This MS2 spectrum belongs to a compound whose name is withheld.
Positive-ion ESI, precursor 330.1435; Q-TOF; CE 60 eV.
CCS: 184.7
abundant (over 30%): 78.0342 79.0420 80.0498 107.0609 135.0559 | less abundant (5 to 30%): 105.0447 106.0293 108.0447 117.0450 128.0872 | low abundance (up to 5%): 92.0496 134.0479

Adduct [M+H]+ -> M = 330.1435 - 1.0073 = 329.1362 Da
Elemental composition C15H18F3N3O2 (+3.4 ppm, RDBE 7), picked from 47 formulas within 10 ppm.
Main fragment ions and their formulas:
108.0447 C6H6NO+, loss of C9H13F3N2O
107.0609 C6H7N2+, loss of C9H12F3NO2
80.0498 C5H6N+, loss of C10H13F3N2O2
79.0420 C5H5N+, loss of C10H14F3N2O2
78.0342 C5H4N+, loss of C10H15F3N2O2
Bond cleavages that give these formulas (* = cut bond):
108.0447 *C(=O)c1cccnc1
80.0498 *c1cccnc1
79.0420 *c1cccnc1
78.0342 *c1cccnc1
These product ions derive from CC1(C)C(C(F)(F)F)CCN1C(=O)CNC(=O)c1cccnc1, molecular formula C15H18F3N3O2.
